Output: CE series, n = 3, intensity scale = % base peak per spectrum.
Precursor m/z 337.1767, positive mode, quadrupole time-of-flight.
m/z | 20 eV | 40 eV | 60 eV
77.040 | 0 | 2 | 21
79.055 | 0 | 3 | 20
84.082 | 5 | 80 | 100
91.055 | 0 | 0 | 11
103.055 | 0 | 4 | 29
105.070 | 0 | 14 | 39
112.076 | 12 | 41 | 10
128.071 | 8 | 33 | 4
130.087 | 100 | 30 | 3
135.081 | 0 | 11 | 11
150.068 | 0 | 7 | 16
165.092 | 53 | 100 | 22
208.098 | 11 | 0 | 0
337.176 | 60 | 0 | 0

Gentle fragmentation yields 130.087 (C6H12NO2+) as the main ion, while stronger fragmentation makes 84.082 (C5H10N+) the main ion.
Adduct: [M+H]+
Formula: C17H24N2O5
Smiles: O=C(O)C1CCCN(C(=O)NCCc2ccc(OC)cc2OC)C1
Name: 1-{[2-(2,4-dimethoxyphenyl)ethyl]carbamoyl}piperidine-3-carboxylic acid
